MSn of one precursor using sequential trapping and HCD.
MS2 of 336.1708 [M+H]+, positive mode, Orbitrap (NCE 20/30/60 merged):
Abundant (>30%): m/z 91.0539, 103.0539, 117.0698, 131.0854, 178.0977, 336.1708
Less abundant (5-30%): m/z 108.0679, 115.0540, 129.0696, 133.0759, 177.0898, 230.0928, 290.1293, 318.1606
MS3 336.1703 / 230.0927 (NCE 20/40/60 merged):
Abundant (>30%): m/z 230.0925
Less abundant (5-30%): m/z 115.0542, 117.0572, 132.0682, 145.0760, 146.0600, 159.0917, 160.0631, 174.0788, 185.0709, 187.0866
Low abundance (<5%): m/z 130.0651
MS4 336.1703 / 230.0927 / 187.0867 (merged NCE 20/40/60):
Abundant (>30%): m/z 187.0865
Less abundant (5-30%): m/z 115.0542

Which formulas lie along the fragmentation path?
C20H22N3O2+, minus C8H10 gives C12H12N3O2+, minus CHNO gives C11H11N2O+
What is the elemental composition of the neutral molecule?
C20H21N3O2
Which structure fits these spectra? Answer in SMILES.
O=C1NCCN1c1cccc(NC(=O)C2(c3ccccc3)CCC2)c1
